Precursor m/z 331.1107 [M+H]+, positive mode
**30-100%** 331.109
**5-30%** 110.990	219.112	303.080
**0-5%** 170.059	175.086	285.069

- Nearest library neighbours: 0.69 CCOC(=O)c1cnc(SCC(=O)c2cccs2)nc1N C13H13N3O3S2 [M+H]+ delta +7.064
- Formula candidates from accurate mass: C15H20FO5P (+0.6 ppm), C17H18N2O3S (-1.2 ppm), C14H16F2N2O5 (+2.1 ppm), C12H18F4N2O2S (+2.8 ppm), C10H15FN8O2S (+3.5 ppm); 37 CHNOPSFCl formulas within 5 ppm
- Write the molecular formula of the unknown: C17H18N2O3S
- How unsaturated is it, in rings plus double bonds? 10
- Canonical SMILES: CCOC(=O)Nc1ccc2c(c1)CCCN2C(=O)c1cccs1
- Instrument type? Orbitrap ID-X
- Collision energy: NCE 20
